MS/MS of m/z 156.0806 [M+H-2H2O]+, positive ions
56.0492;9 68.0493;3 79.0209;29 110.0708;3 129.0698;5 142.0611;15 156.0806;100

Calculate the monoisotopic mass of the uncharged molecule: 191.0946. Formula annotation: C11H13NO2. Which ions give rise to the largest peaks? 129.0698 C10H9+; 56.0492 C3H6N+. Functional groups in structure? carboxylic acid, aniline nitrogen, benzene ring, pyrrolidine. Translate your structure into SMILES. O=C(O)c1ccccc1N1CCCC1. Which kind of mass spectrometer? Orbitrap ID-X. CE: NCE 20%.
